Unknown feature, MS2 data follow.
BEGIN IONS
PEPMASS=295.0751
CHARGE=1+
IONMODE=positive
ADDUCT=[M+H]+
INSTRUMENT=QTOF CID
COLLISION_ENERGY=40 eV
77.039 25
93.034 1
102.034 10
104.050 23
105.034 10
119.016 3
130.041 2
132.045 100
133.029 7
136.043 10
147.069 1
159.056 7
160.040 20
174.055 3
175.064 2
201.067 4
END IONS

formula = C13H14N2O4S
smiles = O=C(Cc1noc2ccccc12)NC1CCS(=O)(=O)C1
name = 2-(1,2-benzoxazol-3-yl)-N-(1,1-dioxo-1lambda6-thiolan-3-yl)acetamide
